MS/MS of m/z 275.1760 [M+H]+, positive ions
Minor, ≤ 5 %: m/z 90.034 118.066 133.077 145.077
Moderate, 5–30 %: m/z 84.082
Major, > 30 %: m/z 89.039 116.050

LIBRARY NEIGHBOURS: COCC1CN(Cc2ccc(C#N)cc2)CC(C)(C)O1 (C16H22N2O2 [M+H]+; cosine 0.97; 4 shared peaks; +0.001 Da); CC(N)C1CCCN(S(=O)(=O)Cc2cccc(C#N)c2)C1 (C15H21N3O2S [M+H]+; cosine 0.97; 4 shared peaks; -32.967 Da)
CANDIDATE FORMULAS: C16H22N2O2 (+2.2 ppm), C11H22F4N2O (+6.9 ppm), C9H19FN8O (+7.8 ppm); 8 CHNOPSFCl formulas within 10 ppm
FORMULA: C16H22N2O2
FRAGMENTS: 116.050 C8H6N+; 89.039 C7H5+; 84.082 C5H10N+
SMILES: COCC1CN(Cc2ccccc2C#N)CC(C)(C)O1
NAME: 2-{[6-(methoxymethyl)-2,2-dimethylmorpholin-4-yl]methyl}benzonitrile
INSTRUMENT: Bruker timsTOF Pro 2
COLLISION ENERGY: 60 eV
CCS: 163.7
